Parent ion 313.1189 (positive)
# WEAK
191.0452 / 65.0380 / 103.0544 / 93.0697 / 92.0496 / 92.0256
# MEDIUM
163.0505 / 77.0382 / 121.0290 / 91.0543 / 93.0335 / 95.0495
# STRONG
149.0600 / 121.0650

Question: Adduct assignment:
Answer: [M+H]+
Question: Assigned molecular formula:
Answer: C17H16N2O4
Question: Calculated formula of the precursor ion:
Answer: C17H17N2O4+
Question: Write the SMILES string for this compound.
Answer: c1(=O)oc2cc(NC(=O)c3cccc(OCC)c3)ccc2n1C
Question: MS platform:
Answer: Bruker timsTOF Pro 2
Question: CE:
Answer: 40 eV
Question: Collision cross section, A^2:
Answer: 179.9
